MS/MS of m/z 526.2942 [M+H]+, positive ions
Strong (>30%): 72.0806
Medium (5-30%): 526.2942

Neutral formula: C30H35N7O2. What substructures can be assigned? amide; methoxy; tertiary amine; aniline nitrogen; benzene ring; indole; pyrimidine. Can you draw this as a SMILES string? C=CC(=O)Nc1cc(Nc2nccc(-c3cn(C4CC4)c4ccccc34)n2)c(OC)cc1N(C)CCN(C)C. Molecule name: Almonertinib. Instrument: Orbitrap ID-X. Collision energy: NCE 20%.
